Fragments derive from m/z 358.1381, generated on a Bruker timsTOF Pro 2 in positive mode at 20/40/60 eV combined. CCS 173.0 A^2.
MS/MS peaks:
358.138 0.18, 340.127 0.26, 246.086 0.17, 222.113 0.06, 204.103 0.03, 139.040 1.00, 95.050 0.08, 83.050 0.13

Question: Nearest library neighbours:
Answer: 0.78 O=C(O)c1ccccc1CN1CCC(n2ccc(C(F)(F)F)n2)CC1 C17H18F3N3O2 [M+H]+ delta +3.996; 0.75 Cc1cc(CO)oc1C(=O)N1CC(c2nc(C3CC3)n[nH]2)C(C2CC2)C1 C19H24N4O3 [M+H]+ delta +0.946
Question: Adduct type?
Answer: [M+H]+
Question: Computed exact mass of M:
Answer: 357.1300
Question: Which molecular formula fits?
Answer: C16H18F3N3O3
Question: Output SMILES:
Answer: Cc1cc(CO)oc1C(=O)N1CCC(n2ccc(C(F)(F)F)n2)CC1
Question: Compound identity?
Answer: (4-methyl-5-{4-[3-(trifluoromethyl)-1H-pyrazol-1-yl]piperidine-1-carbonyl}furan-2-yl)methanol
